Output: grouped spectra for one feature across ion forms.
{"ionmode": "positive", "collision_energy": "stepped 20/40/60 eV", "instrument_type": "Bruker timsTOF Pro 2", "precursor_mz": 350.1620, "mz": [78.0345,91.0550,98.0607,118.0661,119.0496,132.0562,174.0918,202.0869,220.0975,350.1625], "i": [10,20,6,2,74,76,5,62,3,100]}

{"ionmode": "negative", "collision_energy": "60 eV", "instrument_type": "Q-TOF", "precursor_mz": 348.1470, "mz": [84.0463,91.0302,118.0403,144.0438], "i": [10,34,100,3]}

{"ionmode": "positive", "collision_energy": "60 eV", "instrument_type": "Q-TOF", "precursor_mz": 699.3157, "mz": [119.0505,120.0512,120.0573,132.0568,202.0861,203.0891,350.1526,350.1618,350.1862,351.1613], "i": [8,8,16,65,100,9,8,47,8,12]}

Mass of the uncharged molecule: 349.1547 from 350.1620 as [M+H]+; 349.1543 from 348.1470 as [M-H]-; 349.1542 from 699.3157 as [2M+H]+.
{"formula": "C19H19N5O2", "fragments": "from the [M+H]+ precursor, 202.0869 C12H12NO2+; 132.0562 C7H6N3+; 119.0496 C8H7O+; 91.0550 C7H7+; 78.0345 C5H4N+", "name": "3-[(2-oxopyrrolidin-1-yl)methyl]-N-({[1,2,4]triazolo[4,3-a]pyridin-3-yl}methyl)benzamide", "smiles": "O=C(NCc1nnc2ccccn12)c1cccc(CN2CCCC2=O)c1"}
